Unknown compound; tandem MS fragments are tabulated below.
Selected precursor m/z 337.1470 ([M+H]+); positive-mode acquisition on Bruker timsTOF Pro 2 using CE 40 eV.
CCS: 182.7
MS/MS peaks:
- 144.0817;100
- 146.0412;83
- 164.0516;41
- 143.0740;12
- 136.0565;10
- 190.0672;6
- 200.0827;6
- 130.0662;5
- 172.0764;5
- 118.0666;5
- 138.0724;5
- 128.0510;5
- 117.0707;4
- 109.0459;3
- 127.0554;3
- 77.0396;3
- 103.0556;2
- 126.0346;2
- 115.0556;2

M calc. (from [M+H]+): 337.1470 - 1.0073 = 336.1397 Da
With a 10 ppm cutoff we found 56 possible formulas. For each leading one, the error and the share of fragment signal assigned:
C16H18F2N4O2 -0.2 ppm, 100%
C17H22FN2O2P -1.7 ppm, 98%
C18H22ClFN2O -2.2 ppm, 98%
C19H17FN4O +3.2 ppm, 100%
C16H21FN4OS -6.8 ppm, 100%
NOTE: C19H17FN4O and C16H18F2N4O2 tie on coverage -> reporting C19H17FN4O (+3.2 ppm, RDBE 13)
Annotated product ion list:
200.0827 C11H10N3O+, loss of C8H8FN
164.0516 C9H7FNO+, loss of C10H11N3
146.0412 C9H5FN+, loss of C10H13N3O
138.0724 C8H9FN+, loss of C11H9N3O
136.0565 C8H7FN+, loss of C11H11N3O
Possible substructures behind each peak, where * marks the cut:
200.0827 *C(=O)Cc1nnn(-c2ccccc2)c1C
164.0516 *C(=O)N1CCc2ccc(F)cc21
138.0724 *N1CCc2ccc(F)cc21
136.0565 *N1CCc2ccc(F)cc21
We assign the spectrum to 1-(6-fluoro-2,3-dihydro-1H-indol-1-yl)-2-(5-methyl-1-phenyl-1H-1,2,3-triazol-4-yl)ethan-1-one, formula C19H17FN4O, SMILES Cc1c(CC(=O)N2CCc3ccc(F)cc32)nnn1-c1ccccc1.
